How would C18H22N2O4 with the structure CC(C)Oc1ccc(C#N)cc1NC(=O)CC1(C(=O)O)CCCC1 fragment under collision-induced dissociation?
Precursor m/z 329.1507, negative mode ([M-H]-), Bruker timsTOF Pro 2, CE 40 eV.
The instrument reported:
|Peak m/z|rel_int|
|-----|-----|
|109.0654|6.5|
|132.0332|100.0|
|133.0409|65.7|
|153.0554|4.2|
|269.0927|4.6|
